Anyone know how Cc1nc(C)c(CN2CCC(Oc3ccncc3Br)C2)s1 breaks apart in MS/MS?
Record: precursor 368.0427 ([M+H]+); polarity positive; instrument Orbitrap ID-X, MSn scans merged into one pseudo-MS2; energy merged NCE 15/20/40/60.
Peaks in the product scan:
30-100%: 44.9793, 85.0104, 126.0368 [C6H8NS+]. 5-30%: 41.0386 [C3H5+], 58.9949, 70.0649 [C4H8N+], 173.9548 [C5H5BrNO+], 195.0948 [C10H15N2S+], 243.0126 [C9H12BrN2O+], 368.0424 [C15H19BrN3OS+]. 0-5%: 95.0364 [C5H5NO+], 298.9850.
